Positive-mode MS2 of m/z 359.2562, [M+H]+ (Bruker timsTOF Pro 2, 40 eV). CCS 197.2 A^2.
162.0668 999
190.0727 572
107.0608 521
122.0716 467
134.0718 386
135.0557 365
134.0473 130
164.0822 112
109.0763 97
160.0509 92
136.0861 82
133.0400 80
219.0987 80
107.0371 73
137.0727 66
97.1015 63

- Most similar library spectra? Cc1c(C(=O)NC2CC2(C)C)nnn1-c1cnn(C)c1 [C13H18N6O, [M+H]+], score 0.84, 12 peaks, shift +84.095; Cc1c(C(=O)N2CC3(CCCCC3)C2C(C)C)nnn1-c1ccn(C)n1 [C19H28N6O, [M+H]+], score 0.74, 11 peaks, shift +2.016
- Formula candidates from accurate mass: C18H34F4O2 (-1.6 ppm), C19H30N6O (+2.3 ppm), C21H39ClS (+7.9 ppm), C20H35FO4 (-8.4 ppm); 18 CHNOPSFCl formulas within 10 ppm
- Empirical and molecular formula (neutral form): C19H30N6O
- Assign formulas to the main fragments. 219.0987 C9H11N6O+; 190.0727 C8H8N5O+; 164.0822 C8H10N3O+; 162.0668 C8H8N3O+; 160.0509 C8H6N3O+
- Neutral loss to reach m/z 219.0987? C10H20
- How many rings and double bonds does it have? 8
- Canonical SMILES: Cc1c(C(=O)N2CCC(CC(C)(C)C)C2(C)C)nnn1-c1cnn(C)c1
